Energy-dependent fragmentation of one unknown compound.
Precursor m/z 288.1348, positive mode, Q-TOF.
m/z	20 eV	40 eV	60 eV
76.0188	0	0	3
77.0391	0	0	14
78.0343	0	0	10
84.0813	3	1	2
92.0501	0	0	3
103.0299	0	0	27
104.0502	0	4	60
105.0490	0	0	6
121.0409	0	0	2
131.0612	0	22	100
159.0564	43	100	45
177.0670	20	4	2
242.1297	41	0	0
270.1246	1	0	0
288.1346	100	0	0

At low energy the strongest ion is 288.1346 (C15H18N3O3+), but at high energy 131.0612 (C8H7N2+) outgrows it.
ADDUCT	[M+H]+
FORMULA	C15H17N3O3
SMILES	c1cc(C)n2cc(C(=O)N3CCCCC3C(=O)O)nc2c1
